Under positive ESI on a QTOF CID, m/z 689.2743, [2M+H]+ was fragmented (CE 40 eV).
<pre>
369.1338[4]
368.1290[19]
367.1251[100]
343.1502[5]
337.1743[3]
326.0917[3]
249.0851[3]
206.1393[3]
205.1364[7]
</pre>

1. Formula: C16H19F3N2O3
2. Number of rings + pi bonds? 7
3. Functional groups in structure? alcohol, urea, benzene ring, trifluoromethyl
4. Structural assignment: CC(NC(=O)NC1C=CC(CO)C1)c1ccc(OC(F)(F)F)cc1
